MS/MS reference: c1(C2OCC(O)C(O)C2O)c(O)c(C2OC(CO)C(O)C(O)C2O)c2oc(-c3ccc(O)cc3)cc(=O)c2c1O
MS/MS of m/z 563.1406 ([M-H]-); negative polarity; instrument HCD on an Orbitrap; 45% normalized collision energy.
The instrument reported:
strong (>30%): 383.075 [C20H15O8-] 353.064
medium (5-30%): 443.095 [C22H19O10-] 413.085 [C21H17O9-] 395.075 [C21H15O8-] 365.064 [C20H13O7-] 325.069 [C18H13O6-] 323.054 [C18H11O6-] 311.054 [C17H11O6-] 297.075 [C17H13O5-]
weak (<5%): 425.084 [C22H17O9-] 324.061 [C18H12O6-]
